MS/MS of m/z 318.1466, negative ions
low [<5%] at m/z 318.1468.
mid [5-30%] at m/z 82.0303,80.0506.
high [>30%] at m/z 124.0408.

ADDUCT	[M-H]-
FORMULA	C16H21N3O4
FRAGMENTS	124.0408 C6H6NO2-; 82.0303 C4H4NO-; 80.0506 C5H6N-
GROUPS	amide, lactam, pyridine, piperidine
SMILES	Cc1cc(O)cc(=O)n1CCC(=O)N1CCCC2C(=O)NCC21
INSTRUMENT	Bruker timsTOF Pro 2
COLLISION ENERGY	stepped 20/40/60 eV
CCS	173.6
